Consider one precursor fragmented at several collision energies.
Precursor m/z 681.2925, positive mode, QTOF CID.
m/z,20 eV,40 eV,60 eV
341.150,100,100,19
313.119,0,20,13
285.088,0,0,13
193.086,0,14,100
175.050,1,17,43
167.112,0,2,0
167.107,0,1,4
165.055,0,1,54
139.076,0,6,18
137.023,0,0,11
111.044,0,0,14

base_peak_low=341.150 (C19H21N2O4+); base_peak_high=193.086 (C11H13O3+)
How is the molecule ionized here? [2M+H]+. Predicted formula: C19H20N2O4. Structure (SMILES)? CCOc1ccc(C(=O)Nc2ccc3c(c2)C(=O)NC3)cc1OCC. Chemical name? 3,4-diethoxy-N-(3-oxo-2,3-dihydro-1H-isoindol-5-yl)benzamide.
